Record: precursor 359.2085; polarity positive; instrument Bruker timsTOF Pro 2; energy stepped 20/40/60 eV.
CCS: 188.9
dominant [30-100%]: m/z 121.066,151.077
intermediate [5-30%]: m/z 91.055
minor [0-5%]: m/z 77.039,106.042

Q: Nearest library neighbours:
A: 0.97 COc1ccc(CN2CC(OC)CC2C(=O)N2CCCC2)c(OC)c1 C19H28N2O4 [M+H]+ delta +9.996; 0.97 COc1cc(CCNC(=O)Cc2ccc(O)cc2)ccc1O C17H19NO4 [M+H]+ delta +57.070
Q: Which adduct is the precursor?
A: [M+H]+
Q: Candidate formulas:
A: C19H26N4O3 (+2.0 ppm), C14H27ClN8O (+4.4 ppm), C10H31N8O2PS (-4.5 ppm), C17H23FN8 (-4.9 ppm), C15H32ClFN2O4 (-6.3 ppm); 44 CHNOPSFCl formulas within 10 ppm
Q: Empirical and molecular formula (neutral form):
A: C19H26N4O3
Q: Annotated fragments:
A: 151.077 C9H11O2+; 121.066 C8H9O+; 91.055 C7H7+; 77.039 C6H5+
Q: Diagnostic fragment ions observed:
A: 121.066 = methoxybenzyl, 91.055 = benzyl/tropylium, 77.039 = phenyl
Q: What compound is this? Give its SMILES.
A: COc1ccc(CNCC2CC(=O)N(C)C2c2nccn2C)c(OC)c1
